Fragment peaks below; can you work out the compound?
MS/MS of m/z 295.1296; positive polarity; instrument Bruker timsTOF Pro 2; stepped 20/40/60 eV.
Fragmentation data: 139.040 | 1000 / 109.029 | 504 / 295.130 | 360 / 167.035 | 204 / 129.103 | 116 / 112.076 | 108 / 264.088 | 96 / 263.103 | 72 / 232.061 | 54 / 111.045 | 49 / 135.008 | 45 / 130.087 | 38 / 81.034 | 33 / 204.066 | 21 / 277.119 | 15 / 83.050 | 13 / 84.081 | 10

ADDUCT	[M+H]+
FORMULA	C14H18N2O5
SMILES	COC(=O)Cc1occc1C(=O)NC1CCC(=O)N(C)C1
